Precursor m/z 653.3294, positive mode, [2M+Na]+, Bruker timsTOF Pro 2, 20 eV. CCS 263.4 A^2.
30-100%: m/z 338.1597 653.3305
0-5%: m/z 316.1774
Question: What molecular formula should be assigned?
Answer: C16H21N5O2
